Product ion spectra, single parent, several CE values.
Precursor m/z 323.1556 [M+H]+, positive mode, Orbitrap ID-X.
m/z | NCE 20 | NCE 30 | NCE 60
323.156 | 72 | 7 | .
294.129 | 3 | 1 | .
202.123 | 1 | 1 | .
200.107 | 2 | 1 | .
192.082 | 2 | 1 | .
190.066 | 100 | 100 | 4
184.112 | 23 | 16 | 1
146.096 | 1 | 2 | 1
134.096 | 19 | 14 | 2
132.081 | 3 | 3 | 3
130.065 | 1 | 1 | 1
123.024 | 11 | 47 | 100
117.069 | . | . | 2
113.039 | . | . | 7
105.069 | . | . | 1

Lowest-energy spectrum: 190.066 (C11H9FNO+) on top. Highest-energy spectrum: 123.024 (C7H4FO+) on top.
Assigned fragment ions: 190.066 C11H9FNO+, 184.112 C13H14N+, 134.096 C9H12N+, 123.024 C7H4FO+
Which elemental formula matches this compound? C20H19FN2O
Please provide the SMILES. O=C(NCC#CCN1CCc2ccccc2C1)c1cccc(F)c1
